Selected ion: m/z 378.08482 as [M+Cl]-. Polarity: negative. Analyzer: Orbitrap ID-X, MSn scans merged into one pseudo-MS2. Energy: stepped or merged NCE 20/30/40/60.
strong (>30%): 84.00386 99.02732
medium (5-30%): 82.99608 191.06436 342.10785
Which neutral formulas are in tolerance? C18H18FN3OS (-0.1 ppm), C15H19F2N3O2S (-3.5 ppm), C9H19ClFN7O4 (-4.9 ppm); 36 CHNOPSFCl formulas within 5 ppm. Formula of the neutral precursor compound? C18H18FN3OS. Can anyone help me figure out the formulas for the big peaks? 342.10785 C18H17FN3OS-. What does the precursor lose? ClH (hydrogen chloride) to 342.10785. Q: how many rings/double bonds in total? 11. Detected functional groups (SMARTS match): amide, benzene ring, thiazole, aryl fluoride. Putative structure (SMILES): n1c(-n2cccc2)sc(C(=O)Nc2ccc(C)c(F)c2)c1C(C)C. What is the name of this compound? N-(3-FLUORO-4-METHYLPHENYL)-4-(PROPAN-2-YL)-2-(1H-PYRROL-1-YL)-1,3-THIAZOLE-5-CARBOXAMIDE.
